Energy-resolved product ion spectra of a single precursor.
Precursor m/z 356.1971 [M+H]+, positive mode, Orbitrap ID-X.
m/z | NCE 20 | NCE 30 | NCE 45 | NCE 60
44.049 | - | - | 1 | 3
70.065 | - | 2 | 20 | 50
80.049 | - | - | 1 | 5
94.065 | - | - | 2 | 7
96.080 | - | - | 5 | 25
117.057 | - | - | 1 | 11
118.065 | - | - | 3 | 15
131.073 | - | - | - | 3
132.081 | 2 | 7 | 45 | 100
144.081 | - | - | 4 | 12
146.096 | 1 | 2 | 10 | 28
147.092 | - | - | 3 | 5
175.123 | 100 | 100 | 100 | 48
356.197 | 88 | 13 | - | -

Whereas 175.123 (C11H15N2+) is the most intense fragment under gentle conditions, 132.081 (C9H10N+) prevails under harsh ones.
1. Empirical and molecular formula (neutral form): C20H25N3O3
2. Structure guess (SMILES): COc1ccc(NC(=O)CN2CCC(c3ccccn3)CC2)cc1OC
